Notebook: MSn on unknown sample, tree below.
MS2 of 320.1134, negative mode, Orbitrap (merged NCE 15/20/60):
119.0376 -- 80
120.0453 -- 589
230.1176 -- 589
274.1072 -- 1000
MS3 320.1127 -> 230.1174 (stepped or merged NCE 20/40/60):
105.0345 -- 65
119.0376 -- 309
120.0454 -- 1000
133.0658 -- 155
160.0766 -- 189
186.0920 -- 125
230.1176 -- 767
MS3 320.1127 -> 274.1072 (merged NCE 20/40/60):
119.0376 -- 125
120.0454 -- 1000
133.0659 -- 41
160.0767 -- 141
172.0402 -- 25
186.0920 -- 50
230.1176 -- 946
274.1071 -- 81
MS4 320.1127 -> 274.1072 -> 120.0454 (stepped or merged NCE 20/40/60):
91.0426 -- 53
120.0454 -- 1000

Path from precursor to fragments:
C16H18NO6- -(C2H2O4)-> C14H16NO2-
C16H18NO6- -(CH2O2)-> C15H16NO4- -(C8H10O3)-> C7H6NO-
adduct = [M+HCOO]-
formula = C15H17NO4
class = Benzenoids > Benzene and substituted derivatives > Benzoyl derivatives
name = Obscurolide A2
smiles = CC(O)C=CC1OC(=O)CC1Nc1ccc(C=O)cc1
